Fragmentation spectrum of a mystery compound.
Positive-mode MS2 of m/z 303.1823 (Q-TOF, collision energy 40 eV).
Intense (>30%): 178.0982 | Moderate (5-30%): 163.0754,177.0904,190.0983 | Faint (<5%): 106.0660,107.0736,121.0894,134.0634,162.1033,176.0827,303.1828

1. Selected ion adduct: [M+H]+
2. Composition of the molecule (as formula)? C16H22N4O2
3. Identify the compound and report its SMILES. Cc1cc(C)c2c(OCC(=O)NC3CCCC3)nn(C)c2n1
4. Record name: N-cyclopentyl-2-({1,4,6-trimethyl-1H-pyrazolo[3,4-b]pyridin-3-yl}oxy)acetamide
